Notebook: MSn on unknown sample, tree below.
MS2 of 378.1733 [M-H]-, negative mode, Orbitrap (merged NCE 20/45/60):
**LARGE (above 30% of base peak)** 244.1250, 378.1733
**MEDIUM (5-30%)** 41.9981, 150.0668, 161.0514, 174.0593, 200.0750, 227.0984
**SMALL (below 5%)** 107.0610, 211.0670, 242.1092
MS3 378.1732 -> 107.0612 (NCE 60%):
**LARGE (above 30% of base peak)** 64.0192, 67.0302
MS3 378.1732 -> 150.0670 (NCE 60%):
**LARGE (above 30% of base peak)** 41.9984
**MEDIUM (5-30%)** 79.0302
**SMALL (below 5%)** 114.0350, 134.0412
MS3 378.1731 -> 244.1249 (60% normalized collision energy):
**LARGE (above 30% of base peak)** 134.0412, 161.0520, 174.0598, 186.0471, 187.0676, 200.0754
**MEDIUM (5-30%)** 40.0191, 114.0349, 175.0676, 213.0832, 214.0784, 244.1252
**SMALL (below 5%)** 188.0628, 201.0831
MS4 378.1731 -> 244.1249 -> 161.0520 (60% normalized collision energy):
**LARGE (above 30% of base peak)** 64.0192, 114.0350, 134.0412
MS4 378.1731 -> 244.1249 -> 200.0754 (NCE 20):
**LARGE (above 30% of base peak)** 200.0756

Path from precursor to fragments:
C21H21FN5O- -(C15H14FN3O)-> C6H7N2-
C21H21FN5O- -(C14H13FN2)-> C7H8N3O-
C21H21FN5O- -(C7H6N2O)-> C14H15FN3- -(C5H9N)-> C9H6FN2-
C21H21FN5O- -(C7H6N2O)-> C14H15FN3- -(C2H6N)-> C12H9FN2-
Proposed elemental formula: C21H22FN5O
Enter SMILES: O=C(CCc1cncnc1)N1CCCCC1c1ncc(-c2cccc(F)c2)[nH]1
Common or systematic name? 1-{2-[4-(3-fluorophenyl)-1H-imidazol-2-yl]piperidin-1-yl}-3-(pyrimidin-5-yl)propan-1-one
